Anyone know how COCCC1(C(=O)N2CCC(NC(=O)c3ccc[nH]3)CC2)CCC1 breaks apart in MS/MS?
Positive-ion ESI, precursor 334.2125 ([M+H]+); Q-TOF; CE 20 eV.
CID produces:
141.0916 100 C8H13O2+
113.0968 78 C7H13O+
81.0707 31 C6H9+
334.2133 18 C18H28N3O3+
302.1867 9 C17H24N3O2+
83.0860 4 C6H11+
79.0551 3 C6H7+
